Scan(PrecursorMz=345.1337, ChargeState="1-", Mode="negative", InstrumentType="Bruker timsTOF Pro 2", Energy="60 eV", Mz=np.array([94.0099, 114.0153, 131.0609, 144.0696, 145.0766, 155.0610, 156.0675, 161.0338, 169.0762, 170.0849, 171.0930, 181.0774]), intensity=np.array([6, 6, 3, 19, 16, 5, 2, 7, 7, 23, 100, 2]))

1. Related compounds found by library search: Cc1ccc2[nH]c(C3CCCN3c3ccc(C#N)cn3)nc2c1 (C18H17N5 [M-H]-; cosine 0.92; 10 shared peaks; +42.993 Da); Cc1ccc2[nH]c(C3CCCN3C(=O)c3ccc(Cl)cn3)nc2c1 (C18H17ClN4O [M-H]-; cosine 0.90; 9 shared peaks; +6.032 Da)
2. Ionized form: [M-H]-
3. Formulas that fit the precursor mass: C18H17F3N4 (+1.3 ppm), C13H15FN10O (-1.3 ppm), C10H18F4N6O3 (+9.6 ppm); 76 CHNOPSFCl formulas within 10 ppm
4. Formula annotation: C18H17F3N4
5. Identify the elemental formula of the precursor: C18H16F3N4-
6. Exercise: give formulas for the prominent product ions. 171.0930 C11H11N2-; 170.0849 C11H10N2-; 169.0762 C11H9N2-; 161.0338 C6H4F3N2-; 155.0610 C10H7N2-; 145.0766 C9H9N2-; 144.0696 C9H8N2-; 131.0609 C8H7N2-
7. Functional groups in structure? benzene ring; pyridine; pyrrolidine; imidazole; trifluoromethyl
8. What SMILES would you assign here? C1(c2nc3cc(C)ccc3[nH]2)CCCN1c1ccc(C(F)(F)F)cn1
